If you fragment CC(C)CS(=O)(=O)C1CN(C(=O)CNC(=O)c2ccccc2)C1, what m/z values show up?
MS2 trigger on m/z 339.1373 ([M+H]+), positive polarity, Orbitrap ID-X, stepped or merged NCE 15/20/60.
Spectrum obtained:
      Mass  Abundance      label
--------------------------------
   56.0494         32     C3H6N+
   95.0488          5
  105.0332         50     C7H5O+
  134.0600          4    C8H8NO+
  162.0550         11   C9H8NO2+
  178.0897        100 C7H16NO2S+
